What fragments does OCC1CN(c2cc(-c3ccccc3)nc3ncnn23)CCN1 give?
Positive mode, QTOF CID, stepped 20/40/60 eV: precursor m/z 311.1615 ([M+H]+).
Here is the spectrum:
128.051 10
171.067 42
209.108 23
212.094 12
224.094 15
238.110 69
293.151 56
311.162 100
